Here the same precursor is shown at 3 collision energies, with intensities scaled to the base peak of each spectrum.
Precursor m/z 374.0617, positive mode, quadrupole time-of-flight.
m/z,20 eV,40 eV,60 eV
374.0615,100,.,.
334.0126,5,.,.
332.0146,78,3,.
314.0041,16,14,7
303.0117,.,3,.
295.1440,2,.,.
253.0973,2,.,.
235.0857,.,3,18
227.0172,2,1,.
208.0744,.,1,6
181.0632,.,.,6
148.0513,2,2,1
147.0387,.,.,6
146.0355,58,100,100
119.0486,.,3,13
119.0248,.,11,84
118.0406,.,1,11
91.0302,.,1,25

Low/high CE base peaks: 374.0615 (C16H17BrN5O+) / 146.0355 (C7H4N3O+).
- Precursor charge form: [M+H]+
- What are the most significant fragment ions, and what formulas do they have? 332.0146 C13H11BrN5O+, 314.0041 C13H9BrN5+, 146.0355 C7H4N3O+, 118.0406 C6H4N3+
- Which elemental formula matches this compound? C16H16BrN5O
- SMILES: CC(C)Nc1ccc(Br)cc1NC(=O)c1ccc2nncn2c1
